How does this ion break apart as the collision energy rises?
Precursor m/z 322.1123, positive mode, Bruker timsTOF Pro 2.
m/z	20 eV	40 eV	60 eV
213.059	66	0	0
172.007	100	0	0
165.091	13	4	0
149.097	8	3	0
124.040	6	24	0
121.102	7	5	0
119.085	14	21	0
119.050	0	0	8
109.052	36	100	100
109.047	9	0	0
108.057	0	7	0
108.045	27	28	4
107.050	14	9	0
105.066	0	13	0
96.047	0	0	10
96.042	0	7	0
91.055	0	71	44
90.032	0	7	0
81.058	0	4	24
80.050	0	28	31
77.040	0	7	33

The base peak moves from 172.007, C6H6NO3S+, at the lowest energy to 109.052, C6H7NO+, at the highest.
Adduct	[M+H]+
Formula	C16H19NO4S
Smiles	C(C)(C)c1ccc(OC)c(S(=O)(=O)Nc2cccc(O)c2)c1
